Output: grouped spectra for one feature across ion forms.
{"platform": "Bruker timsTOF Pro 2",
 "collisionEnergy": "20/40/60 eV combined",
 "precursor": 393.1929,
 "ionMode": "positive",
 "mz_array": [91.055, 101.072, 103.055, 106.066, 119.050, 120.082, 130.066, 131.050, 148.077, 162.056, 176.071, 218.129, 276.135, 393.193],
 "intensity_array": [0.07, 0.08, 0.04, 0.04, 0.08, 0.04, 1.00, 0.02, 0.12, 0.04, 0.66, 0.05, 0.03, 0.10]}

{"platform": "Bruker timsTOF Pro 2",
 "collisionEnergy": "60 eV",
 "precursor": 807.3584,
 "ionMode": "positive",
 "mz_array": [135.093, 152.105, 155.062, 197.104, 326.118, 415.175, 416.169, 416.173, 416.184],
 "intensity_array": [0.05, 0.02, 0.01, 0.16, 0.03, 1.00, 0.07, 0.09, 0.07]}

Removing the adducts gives 392.1856 from 393.1929 as [M+H]+; 392.1846 from 807.3584 as [2M+Na]+.
{"formula": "C22H24N4O3", "fragments": "from the [2M+Na]+ precursor, 415.175 C22H24N4NaO3+, 197.104 C11H14N2Na+, 135.093 C8H11N2+", "smiles": "CCN(Cc1ccc2[nH]ccc2c1)C(=O)NC(C)c1ccc2c(c1)NC(=O)CO2"}
